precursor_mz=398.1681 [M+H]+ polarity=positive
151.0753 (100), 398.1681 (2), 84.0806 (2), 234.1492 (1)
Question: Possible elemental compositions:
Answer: C19H22F3N3O3 (-1.3 ppm), C16H23N5O7 (+2.7 ppm), C15H32N3O3PS2 (-3.6 ppm), C16H32ClN3O2S2 (-4.1 ppm), C25H20FN3O (+4.5 ppm); 56 CHNOPSFCl formulas within 5 ppm
Question: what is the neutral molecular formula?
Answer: C19H22F3N3O3
Question: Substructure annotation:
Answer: methoxy, tertiary amine, benzene ring, piperidine, pyrimidine, trifluoromethyl
Question: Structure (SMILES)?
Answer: COc1ccc(CN2CCC(Oc3nccc(C(F)(F)F)n3)CC2)cc1OC
Question: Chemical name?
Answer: 2-({1-[(3,4-dimethoxyphenyl)methyl]piperidin-4-yl}oxy)-4-(trifluoromethyl)pyrimidine
Question: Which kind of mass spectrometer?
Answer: Orbitrap ID-X
Question: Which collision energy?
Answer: NCE 20%
